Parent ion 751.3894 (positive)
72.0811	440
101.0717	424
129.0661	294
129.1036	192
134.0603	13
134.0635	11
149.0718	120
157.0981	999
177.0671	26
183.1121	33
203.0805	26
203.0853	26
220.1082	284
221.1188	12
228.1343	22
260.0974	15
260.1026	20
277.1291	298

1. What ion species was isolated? [2M+H]+
2. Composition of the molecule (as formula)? C18H25N5O4
3. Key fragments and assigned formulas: 277.1291 C13H17N4O3+, 220.1082 C11H14N3O2+, 157.0981 C7H13N2O2+, 149.0718 C8H9N2O+, 129.1036 C6H13N2O+, 129.0661 C5H9N2O2+, 101.0717 C4H9N2O+, 72.0811 C4H10N+
4. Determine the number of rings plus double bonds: 9
5. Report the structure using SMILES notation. COc1ccccc1-c1noc(C(C)NC(=O)CNC(=O)C(N)C(C)C)n1
6. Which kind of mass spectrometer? Bruker timsTOF Pro 2
7. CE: 60 eV
8. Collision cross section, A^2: 261.9
